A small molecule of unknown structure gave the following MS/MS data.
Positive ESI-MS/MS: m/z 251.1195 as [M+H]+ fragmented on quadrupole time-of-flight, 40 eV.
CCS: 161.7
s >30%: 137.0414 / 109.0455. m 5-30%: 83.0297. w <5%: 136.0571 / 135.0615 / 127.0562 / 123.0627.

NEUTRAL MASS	250.1118
PRECURSOR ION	C13H16FN2O2+
FRAGMENTS	137.0414 C8H6FO+, 109.0455 C7H6F+
FORMULA	C13H15FN2O2
GROUPS	amide; lactam; benzene ring; aryl fluoride
SMILES	N1CC(NC(=O)c2ccc(F)c(C)c2)CCC1=O
